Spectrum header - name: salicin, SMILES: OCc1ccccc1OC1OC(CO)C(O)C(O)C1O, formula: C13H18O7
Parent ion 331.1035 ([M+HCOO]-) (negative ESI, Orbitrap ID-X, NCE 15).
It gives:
	331.1013; 100
	285.0963; 136
	123.0450; 999
	44.9979; 576
